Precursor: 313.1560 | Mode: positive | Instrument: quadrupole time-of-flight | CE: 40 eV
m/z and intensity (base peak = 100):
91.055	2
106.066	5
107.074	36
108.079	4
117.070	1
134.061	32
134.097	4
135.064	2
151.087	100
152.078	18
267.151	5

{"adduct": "[M+H]+", "formula": "C18H20N2O3", "smiles": "CCC(NC(=O)Cc1ccc(C)nc1)(C(=O)O)c1ccccc1"}
